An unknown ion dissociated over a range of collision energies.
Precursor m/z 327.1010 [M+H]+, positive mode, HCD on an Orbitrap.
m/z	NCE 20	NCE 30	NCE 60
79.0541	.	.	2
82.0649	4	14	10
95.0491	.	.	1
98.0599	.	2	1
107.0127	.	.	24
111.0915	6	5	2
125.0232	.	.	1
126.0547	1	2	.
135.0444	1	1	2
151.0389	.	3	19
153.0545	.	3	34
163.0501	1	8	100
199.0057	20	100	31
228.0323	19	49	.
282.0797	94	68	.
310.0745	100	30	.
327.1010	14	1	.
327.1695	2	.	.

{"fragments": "310.0745 C14H16NO5S+, 282.0797 C13H16NO4S+, 228.0323 C9H10NO4S+, 199.0057 C8H7O4S+, 107.0127 C6H3O2+, 82.0649 C5H8N+", "formula": "C14H18N2O5S", "smiles": "NC(=O)C1CCN(S(=O)(=O)c2ccc3c(c2)OCCO3)CC1"}
